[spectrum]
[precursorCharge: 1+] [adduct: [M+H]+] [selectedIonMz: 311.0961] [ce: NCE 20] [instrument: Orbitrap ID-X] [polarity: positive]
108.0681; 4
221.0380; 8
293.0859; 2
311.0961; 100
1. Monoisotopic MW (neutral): 310.0888
2. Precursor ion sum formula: C16H15N4OS+
3. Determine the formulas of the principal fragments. 108.0681 C6H8N2+
4. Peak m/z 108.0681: C6H8N2+
5. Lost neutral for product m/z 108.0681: C10H7N2OS
6. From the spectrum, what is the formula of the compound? C16H14N4OS
7. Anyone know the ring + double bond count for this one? 12
8. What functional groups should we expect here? amide, aniline nitrogen, benzene ring, pyridine, thiazole
9. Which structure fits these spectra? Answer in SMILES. O=C(NCc1ccncc1)c1csc(Nc2ccccc2)n1
